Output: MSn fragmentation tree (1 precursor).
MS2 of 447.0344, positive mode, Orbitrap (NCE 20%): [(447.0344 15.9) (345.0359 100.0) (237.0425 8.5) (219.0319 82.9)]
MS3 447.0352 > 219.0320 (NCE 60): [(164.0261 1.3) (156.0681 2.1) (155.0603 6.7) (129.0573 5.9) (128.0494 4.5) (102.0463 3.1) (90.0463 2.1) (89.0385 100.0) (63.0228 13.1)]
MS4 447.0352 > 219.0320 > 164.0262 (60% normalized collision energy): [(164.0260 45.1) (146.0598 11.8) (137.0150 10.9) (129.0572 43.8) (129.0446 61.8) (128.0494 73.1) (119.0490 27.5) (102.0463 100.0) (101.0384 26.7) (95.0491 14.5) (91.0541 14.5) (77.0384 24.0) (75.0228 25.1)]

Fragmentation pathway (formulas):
C19H16ClN4O3S2+ -(C8H8N2O2S2)-> C11H8ClN2O+ -(C2HNO)-> C9H7ClN+
adduct	[M+H]+
formula	C19H15ClN4O3S2
smiles	CS(=O)(=O)c1ccc2nc(NC(=O)c3cccc(Cn4cc(Cl)cn4)c3)sc2c1
